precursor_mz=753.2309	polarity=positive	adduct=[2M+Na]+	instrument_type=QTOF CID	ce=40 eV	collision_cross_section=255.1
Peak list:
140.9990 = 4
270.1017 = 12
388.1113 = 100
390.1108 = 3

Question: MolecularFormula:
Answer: C17H20FN3O3S
